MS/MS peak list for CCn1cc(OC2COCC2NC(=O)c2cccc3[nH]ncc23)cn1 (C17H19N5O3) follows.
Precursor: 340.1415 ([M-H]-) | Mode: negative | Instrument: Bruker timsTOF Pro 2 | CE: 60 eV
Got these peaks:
88.019 | 6
89.025 | 6
116.038 | 100 <C7H4N2->
130.054 | 3 <C8H6N2->
142.041 | 28 <C8H4N3->
143.061 | 23
198.068 | 9 <C11H8N3O->
228.077 | 22 <C12H10N3O2->
CCS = 189.8
